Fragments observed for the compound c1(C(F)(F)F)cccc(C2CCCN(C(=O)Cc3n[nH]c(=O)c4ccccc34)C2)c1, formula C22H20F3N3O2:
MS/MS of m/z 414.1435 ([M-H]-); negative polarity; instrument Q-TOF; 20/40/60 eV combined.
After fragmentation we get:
101.040 : 15
111.037 : 6
159.057 : 16
185.034 : 52
194.110 : 6
329.101 : 5
369.142 : 4
414.142 : 100
